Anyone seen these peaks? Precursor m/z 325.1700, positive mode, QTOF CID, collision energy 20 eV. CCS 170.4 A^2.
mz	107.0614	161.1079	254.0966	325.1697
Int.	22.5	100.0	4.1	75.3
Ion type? [M+H]+. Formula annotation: C15H24N4O2S. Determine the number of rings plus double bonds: 6. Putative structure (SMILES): CN(C1CCN(c2ccccn2)CC1)S(=O)(=O)N1CCCC1.
